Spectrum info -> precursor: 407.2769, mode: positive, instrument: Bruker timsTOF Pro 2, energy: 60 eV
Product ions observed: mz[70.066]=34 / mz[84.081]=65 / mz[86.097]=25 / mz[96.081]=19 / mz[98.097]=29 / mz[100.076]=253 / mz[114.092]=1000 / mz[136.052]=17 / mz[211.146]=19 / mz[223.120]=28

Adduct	[M+H]+
Diagnostic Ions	100.076 = methylene-morpholinium, 84.081 = tetrahydropyridinium (piperidine type)
Formula	C20H34N6O3
Groups	tertiary amine; urea; piperidine; morpholine; pyrazole
Smiles	O=C(Nc1cnn(CCN2CCOCC2)c1)N1CCCC(CN2CCOCC2)C1
Name	(3R)-N-{1-[2-(morpholin-4-yl)ethyl]-1H-pyrazol-4-yl}-3-[(morpholin-4-yl)methyl]piperidine-1-carboxamide
